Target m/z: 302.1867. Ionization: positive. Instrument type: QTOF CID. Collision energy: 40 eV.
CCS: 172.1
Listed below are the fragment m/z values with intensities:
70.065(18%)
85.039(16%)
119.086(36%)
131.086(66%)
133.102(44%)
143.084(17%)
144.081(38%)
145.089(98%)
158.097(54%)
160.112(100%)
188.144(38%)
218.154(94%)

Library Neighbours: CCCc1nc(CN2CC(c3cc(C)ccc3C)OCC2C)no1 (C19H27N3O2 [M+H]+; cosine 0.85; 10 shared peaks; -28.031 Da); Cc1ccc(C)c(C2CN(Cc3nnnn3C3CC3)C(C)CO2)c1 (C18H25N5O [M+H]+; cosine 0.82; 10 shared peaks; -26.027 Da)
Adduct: [M+H]+
Formula: C17H23N3O2
Precursor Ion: C17H24N3O2+
Groups: tertiary amine, benzene ring, morpholine
Name: 2-(2,5-dimethylphenyl)-5-methyl-4-[(5-methyl-1,3,4-oxadiazol-2-yl)methyl]morpholine
Smiles: Cc1ccc(C)c(C2CN(Cc3nnc(C)o3)C(C)CO2)c1
